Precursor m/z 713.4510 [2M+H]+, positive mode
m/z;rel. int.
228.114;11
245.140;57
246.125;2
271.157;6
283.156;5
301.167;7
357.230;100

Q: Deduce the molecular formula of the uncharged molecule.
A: C20H28N4O2
Q: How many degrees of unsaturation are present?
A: 9
Q: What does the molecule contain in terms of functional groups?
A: amide, benzene ring
Q: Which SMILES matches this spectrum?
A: C1CC(NC(=O)c2nc(C)n(-c3ccccc3C(C)C)n2)CC(C)(C)O1
Q: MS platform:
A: Bruker timsTOF Pro 2
Q: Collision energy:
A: 20/40/60 eV combined
Q: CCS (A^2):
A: 283.3
